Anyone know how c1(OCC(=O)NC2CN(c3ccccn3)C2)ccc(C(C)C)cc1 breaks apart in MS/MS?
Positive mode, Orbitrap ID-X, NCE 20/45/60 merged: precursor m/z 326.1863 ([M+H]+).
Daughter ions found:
<pre>
91.0539 = 3
93.0695 = 5
95.0600 = 3
107.0600 = 11
110.0961 = 25
119.0600 = 8
121.0644 = 13
131.0600 = 17
132.0678 = 19
133.0756 = 83
148.0865 = 4
152.0814 = 5
176.0819 = 4
206.1289 = 6
258.1494 = 9
326.1867 = 100
</pre>
